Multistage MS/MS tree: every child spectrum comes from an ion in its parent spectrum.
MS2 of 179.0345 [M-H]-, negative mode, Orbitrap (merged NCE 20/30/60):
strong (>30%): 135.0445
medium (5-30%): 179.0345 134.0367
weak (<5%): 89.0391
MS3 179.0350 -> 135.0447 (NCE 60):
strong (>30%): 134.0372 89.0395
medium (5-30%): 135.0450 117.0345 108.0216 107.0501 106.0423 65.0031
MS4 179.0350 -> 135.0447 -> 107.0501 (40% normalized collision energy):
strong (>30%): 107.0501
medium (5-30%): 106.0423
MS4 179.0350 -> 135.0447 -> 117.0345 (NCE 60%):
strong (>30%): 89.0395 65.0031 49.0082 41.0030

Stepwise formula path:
C9H7O4- -(CO2)-> C8H7O2- -(CO)-> C7H7O-
C9H7O4- -(CO2)-> C8H7O2- -(H2O)-> C8H5O-
{"formula": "C9H8O4", "smiles": "O=C(O)C=Cc1ccc(O)c(O)c1", "name": "caffeic acid"}
